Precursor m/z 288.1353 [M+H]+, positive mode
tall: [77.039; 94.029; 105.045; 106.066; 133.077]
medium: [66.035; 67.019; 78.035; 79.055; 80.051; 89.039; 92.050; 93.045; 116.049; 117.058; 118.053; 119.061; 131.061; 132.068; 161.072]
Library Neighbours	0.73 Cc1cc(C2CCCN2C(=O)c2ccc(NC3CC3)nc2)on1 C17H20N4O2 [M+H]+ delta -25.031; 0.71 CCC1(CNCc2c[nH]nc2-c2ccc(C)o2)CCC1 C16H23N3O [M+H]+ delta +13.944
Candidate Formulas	C7H19ClFN7O2 (+2.6 ppm), C14H22ClNO3 (-2.8 ppm), C15H17N3O3 (+3.6 ppm), C7H22ClN7OS (-5.2 ppm), C15H20ClF2N (+9.7 ppm); 28 CHNOPSFCl formulas within 10 ppm
Formula	C15H17N3O3
Fragments	133.077 C8H9N2+, 132.068 C8H8N2+, 131.061 C8H7N2+, 105.045 C6H5N2+, 94.029 C5H4NO+, 79.055 C6H7+, 77.039 C6H5+, 66.035 C4H4N+
Groups	carboxylic acid, amide, pyrimidine
Smiles	c1(C2CC2)ncc(C(=O)NC2CC3(C(=O)O)CC23)c(C)n1
Instrument	Bruker timsTOF Pro 2
Collision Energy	60 eV
